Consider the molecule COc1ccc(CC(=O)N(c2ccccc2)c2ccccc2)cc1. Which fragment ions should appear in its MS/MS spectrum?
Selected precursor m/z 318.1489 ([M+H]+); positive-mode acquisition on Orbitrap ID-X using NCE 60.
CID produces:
m/z:65.038 i:3 label:C5H5+; m/z:91.054 i:2 label:C7H7+; m/z:92.049 i:44 label:C6H6N+; m/z:95.049 i:2 label:C6H7O+; m/z:121.064 i:100 label:C8H9O+; m/z:170.096 i:22 label:C12H12N+.
